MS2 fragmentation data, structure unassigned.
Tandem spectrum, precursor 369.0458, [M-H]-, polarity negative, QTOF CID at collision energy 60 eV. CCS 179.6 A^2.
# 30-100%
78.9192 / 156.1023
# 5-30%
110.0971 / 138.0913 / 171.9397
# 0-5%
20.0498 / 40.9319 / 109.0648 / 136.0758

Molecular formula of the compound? C15H19BrN2O4. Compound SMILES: C(CC1CCCCN1C(=O)Cn1cc(Br)ccc1=O)C(=O)O. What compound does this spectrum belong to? 3-{1-[2-(5-bromo-2-oxo-1,2-dihydropyridin-1-yl)acetyl]piperidin-2-yl}propanoic acid.
